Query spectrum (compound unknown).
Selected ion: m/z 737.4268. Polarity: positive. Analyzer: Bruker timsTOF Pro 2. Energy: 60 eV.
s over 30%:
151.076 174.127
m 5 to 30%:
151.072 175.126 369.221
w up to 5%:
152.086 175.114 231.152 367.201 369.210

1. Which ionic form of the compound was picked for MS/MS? [2M+H]+
2. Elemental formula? C22H28N2O3
3. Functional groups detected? amide, methoxy, tertiary amine, benzene ring
4. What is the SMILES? COc1ccc(CNC(=O)C(C)N2CCc3cc(C)ccc3C2)cc1OC
